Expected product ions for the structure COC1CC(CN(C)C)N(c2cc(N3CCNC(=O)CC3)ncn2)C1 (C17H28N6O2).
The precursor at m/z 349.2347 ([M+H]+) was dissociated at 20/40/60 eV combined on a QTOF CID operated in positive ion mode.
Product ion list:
big peaks, >30%: [304.1785; 349.2368]
mid-size peaks, 5-30%: [207.1250; 232.1203; 248.1161; 272.1522]
small peaks, <5%: [175.0987; 190.1106; 201.1148; 219.1258]
Ion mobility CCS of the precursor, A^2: 185.6
